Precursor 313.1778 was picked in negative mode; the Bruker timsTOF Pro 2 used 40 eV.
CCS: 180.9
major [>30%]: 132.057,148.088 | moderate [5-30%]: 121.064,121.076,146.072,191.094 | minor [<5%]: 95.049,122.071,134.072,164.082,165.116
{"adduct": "[M-H]-", "formula": "C16H22N6O", "fragments": "191.094 C9H11N4O-, 148.088 C8H10N3-, 146.072 C8H8N3-, 132.057 C7H6N3-, 121.076 C7H9N2-", "name": "2,3,5-trimethyl-6-[2-(5-methyl-1H-1,2,4-triazol-3-yl)piperidine-1-carbonyl]pyrazine", "smiles": "Cc1nc(C2CCCCN2C(=O)c2nc(C)c(C)nc2C)n[nH]1"}
